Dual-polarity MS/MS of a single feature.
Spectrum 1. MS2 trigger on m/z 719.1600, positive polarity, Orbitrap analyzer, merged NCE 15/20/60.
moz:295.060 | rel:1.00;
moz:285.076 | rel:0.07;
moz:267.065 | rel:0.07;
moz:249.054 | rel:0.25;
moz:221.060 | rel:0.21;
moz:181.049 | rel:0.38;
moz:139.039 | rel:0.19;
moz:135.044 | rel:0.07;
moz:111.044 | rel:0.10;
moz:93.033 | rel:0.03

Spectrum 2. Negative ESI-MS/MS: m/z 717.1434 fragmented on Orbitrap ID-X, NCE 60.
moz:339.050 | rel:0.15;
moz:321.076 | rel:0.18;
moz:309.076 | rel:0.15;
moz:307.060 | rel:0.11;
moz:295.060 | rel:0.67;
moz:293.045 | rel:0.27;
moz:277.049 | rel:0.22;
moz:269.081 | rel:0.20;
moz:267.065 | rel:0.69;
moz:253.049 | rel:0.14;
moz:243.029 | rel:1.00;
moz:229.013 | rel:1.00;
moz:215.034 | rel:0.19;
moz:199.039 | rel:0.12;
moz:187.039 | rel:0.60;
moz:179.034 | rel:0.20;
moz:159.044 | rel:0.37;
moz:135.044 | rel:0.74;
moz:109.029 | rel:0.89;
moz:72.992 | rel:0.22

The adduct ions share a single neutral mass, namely 718.1527 from 719.1600 as [M+H]+; 718.1507 from 717.1434 as [M-H]-.
Empirical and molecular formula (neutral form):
C36H30O16
For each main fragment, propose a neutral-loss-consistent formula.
from the [M-H]- precursor, 267.065 C16H11O4-, 243.029 C13H7O5-, 229.013 C12H5O5-, 135.044 C8H7O2-, 109.029 C6H5O2-
State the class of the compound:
Lignans, neolignans and related compounds > Aryltetralin lignans
Please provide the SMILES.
c1(O)ccc(C2c3cc(O)c(O)cc3C=C(C(=O)OC(Cc3ccc(O)c(O)c3)C(=O)O)C2C(=O)OC(Cc2ccc(O)c(O)c2)C(=O)O)cc1O
What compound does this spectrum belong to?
Rabdosiin
